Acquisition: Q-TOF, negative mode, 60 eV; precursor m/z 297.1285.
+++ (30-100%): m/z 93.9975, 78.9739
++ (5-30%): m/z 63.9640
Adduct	[M-H]-
Fragments	93.9975 CH4NO2S-; 78.9739 HNO2S-; 63.9640 O2S-
Formula	C14H22N2O3S
Name	4-tert-butyl-N-(2-methanesulfonamidoethyl)benzamide
Smiles	N(CCNS(C)(=O)=O)C(=O)c1ccc(C(C)(C)C)cc1
